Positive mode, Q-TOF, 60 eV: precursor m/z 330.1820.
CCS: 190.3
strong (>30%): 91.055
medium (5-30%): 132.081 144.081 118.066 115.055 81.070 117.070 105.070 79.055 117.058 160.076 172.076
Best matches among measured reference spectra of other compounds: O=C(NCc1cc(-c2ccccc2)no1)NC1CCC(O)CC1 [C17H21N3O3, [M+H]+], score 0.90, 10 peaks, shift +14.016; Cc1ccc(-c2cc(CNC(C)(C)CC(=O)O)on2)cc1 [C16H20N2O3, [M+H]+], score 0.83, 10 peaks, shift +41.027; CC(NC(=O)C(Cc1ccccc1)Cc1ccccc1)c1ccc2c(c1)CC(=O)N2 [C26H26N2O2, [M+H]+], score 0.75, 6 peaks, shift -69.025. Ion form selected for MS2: [M+H]+. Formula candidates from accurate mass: C13H26F3N3OS (-0.4 ppm), C18H23N3O3 (+2.4 ppm), C17H28ClNO3 (-3.2 ppm), C11H20FN9O2 (+7.1 ppm), C13H21F2N7O (-8.6 ppm); 36 CHNOPSFCl formulas within 10 ppm. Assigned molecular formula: C18H23N3O3. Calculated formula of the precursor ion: C18H24N3O3+. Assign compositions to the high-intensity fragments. 144.081 C10H10N+; 132.081 C9H10N+; 118.066 C8H8N+; 91.055 C7H7+; 81.070 C6H9+. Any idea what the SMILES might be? Cc1ccc(-c2cc(CNC(=O)NC3CCC(O)CC3)on2)cc1.
